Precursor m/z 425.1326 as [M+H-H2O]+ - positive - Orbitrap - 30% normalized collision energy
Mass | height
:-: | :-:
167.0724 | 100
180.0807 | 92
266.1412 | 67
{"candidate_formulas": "C23H23FN2O4S (-0.8 ppm), C15H23Cl2F3N8 (-3.6 ppm), C18H19ClN10O2 (-5.0 ppm); 138 CHNOPSFCl formulas within 5 ppm", "formula": "C23H23FN2O4S", "rdbe": "13", "smiles": "O=S(=O)(c1ccc(F)cc1)N(CCO)CC(O)Cn1c2ccccc2c2ccccc21"}
